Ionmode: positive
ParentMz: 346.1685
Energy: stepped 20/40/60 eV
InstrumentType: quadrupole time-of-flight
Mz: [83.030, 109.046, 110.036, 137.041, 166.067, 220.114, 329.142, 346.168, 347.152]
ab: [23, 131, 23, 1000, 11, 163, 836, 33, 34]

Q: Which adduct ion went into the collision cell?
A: [M+H]+
Q: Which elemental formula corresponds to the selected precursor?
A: C17H21FN5O2+
Q: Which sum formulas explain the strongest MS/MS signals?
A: 329.142 C17H18FN4O2+; 220.114 C13H15FNO+; 137.041 C8H6FO+; 109.046 C7H6F+
Q: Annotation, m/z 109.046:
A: C7H6F+
Q: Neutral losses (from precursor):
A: H3N (ammonia) to 329.142
Q: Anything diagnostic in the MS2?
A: 109.046 = fluorobenzyl
Q: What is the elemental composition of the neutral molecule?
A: C17H20FN5O2
Q: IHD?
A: 10
Q: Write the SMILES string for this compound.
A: Cc1cccc(C(=O)N2CCC(n3cnc(C(N)=O)c3N)CC2)c1F
